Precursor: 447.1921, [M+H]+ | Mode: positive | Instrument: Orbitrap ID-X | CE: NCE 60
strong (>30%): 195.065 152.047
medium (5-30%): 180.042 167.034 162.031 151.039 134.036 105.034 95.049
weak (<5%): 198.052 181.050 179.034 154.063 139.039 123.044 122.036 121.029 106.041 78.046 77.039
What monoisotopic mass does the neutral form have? 446.1842. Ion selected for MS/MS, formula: C26H27N2O5+. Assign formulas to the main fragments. 195.065 C10H11O4+; 152.047 C8H8O3+; 105.034 C7H5O+. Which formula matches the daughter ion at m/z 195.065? C10H11O4+. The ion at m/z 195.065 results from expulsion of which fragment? C16H16N2O. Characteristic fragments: 105.034 = benzoyl. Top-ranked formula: C26H26N2O5. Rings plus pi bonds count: 15. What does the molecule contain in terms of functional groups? amide, methoxy, benzene ring. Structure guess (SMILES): COc1ccc(C(=O)Nc2ccc3c(c2)CN(C(=O)c2ccccc2)CC3)c(OC)c1OC.
